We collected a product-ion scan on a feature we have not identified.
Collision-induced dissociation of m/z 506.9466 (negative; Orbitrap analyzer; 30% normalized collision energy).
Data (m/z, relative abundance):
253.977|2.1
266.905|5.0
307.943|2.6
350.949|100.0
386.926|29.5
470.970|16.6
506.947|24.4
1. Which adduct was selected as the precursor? [M-H]-
2. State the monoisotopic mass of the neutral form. 507.9551
3. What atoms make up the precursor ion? C22H11Cl4N2O4-
4. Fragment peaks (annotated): 470.970 C22H10Cl3N2O4-, 386.926 C15H7Cl4N2O2-, 266.905 C8H3Cl4N2-
5. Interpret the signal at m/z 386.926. C15H7Cl4N2O2-
6. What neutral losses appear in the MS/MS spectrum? ClH (hydrogen chloride) to 470.970
7. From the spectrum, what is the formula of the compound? C22H12Cl4N2O4
8. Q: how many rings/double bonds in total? 16
9. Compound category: Carbonyl compounds
10. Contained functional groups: ketone, phenol, benzene ring, aryl chloride
11. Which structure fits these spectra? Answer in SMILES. c1(Cl)[nH]c(C(=O)c2ccccc2O)c(-n2c(C(=O)c3ccccc3O)cc(Cl)c2Cl)c1Cl
12. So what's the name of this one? Marinopyrrole A
